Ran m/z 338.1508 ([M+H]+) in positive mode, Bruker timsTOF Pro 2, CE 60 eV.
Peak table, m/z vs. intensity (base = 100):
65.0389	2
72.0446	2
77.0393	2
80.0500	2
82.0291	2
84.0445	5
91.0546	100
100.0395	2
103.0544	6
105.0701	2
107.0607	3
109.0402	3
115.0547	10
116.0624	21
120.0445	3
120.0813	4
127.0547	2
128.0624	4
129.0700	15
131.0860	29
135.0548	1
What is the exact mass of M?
337.1426
Fragmentation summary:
131.0860 C10H11+; 129.0700 C10H9+; 116.0624 C9H8+; 115.0547 C9H7+; 91.0546 C7H7+
m/z 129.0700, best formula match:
C10H9+
Which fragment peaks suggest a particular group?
91.0546 = benzyl/tropylium
MolecularFormula:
C19H19N3O3
Compute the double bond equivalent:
12
Can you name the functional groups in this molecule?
amide; benzene ring; pyrrolidine; furan
Give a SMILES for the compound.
O=C(CCc1nc(-c2ccoc2)no1)N1CCC(c2ccccc2)C1
Q: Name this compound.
3-[3-(furan-3-yl)-1,2,4-oxadiazol-5-yl]-1-(3-phenylpyrrolidin-1-yl)propan-1-one
